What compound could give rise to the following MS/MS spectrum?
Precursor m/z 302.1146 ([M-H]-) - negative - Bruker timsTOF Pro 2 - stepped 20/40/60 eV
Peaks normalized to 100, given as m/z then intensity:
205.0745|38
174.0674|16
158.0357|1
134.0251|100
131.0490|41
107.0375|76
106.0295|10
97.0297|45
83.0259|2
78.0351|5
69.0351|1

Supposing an [M-H]- ion, M works out to 302.1146 + 1.0073 = 303.1219 Da.
At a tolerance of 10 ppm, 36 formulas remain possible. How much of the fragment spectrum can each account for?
C15H17N3O4 -0.1 ppm, 100%
C9H18N7O3P +3.3 ppm, 100%
C11H13N9O2 +8.8 ppm, 100%
Both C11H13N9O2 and C15H17N3O4 rationalize the MS/MS pattern to the same extent, and the correct formula is C15H17N3O4 (-0.1 ppm, RDBE 9).
Proposed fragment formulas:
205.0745 C11H11NO3-, loss of C4H5N2O
174.0674 C9H8N3O-, loss of C6H8O3
134.0251 C7H4NO2-, loss of C8H12N2O2
107.0375 C6H5NO-, loss of C9H11N2O3
97.0297 C5H5O2-, loss of C10H11N3O2
Hit: 1-hydroxy-N-{4-[(5-methyl-1,2,4-oxadiazol-3-yl)methoxy]phenyl}cyclobutane-1-carboxamide, C15H17N3O4, Cc1nc(COc2ccc(NC(=O)C3(O)CCC3)cc2)no1
